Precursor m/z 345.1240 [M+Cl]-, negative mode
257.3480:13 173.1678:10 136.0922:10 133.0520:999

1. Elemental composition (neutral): C16H18N6O
2. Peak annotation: 133.0520 C6H5N4-
3. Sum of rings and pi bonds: 11
4. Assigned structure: CCNC(=O)c1cccc(CNc2ccc3nc(C)nn3n2)c1
5. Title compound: N-ethyl-3-[({2-methyl-[1,2,4]triazolo[1,5-b]pyridazin-6-yl}amino)methyl]benzamide
6. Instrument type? Bruker timsTOF Pro 2
7. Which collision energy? 40 eV
8. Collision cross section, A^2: 257.8
